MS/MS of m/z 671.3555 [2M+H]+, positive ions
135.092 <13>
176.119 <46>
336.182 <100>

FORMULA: C19H21N5O
FRAGMENTS: 336.182 C19H22N5O+; 176.119 C10H14N3+; 135.092 C8H11N2+
GROUPS: tertiary amine, benzene ring, imidazole
SMILES: Cc1ccc(-c2nnc(CN3CCc4c(ncn4C4CC4)C3)o2)cc1
INSTRUMENT: Bruker timsTOF Pro 2
COLLISION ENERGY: 20/40/60 eV combined
CCS: 246.9
